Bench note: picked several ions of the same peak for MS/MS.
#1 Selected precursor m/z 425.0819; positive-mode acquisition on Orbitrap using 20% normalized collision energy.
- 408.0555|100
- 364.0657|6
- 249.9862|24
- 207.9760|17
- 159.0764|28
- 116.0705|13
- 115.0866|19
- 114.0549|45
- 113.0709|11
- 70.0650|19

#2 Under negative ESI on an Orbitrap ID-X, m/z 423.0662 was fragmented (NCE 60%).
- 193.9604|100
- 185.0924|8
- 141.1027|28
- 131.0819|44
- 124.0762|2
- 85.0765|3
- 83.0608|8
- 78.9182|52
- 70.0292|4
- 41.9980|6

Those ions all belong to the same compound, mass 424.0746 from 425.0819 as [M+H]+, 424.0735 from 423.0662 as [M-H]-.
Deduce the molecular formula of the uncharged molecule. C17H21BrN4O4. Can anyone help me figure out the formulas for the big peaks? from the [M-H]- precursor, 193.9604 C8H5BrN-; 185.0924 C8H13N2O3-; 141.1027 C7H13N2O-; 131.0819 C5H11N2O2-; 78.9182 Br-. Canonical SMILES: C(=O)(CCn1ccc2c(Br)cccc21)NC(CCCNC(N)=O)C(=O)O. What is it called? EiM08-12025.
